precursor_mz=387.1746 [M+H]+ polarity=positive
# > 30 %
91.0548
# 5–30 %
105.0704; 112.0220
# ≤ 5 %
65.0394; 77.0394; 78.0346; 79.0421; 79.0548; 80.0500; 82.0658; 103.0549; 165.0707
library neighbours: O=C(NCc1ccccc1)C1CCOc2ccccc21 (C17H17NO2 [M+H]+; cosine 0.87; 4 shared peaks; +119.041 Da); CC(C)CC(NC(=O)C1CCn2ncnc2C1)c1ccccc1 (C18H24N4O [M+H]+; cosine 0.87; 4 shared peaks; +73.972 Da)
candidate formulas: C26H23FO2 (-2.3 ppm), C21H26N2O3S (+2.4 ppm), C18H30ClF3OS (+3.9 ppm), C22H19FN6 (+4.7 ppm), C16H26F4N2O2S (+5.7 ppm); 100 CHNOPSFCl formulas within 10 ppm
formula: C21H26N2O3S
rdbe: 10
smiles: O=S(=O)(Cc1ccccc1)N1CCC(C(=O)NCc2ccc(C)cc2)CC1
instrument: Bruker timsTOF Pro 2
collision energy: 60 eV
ccs: 192.8
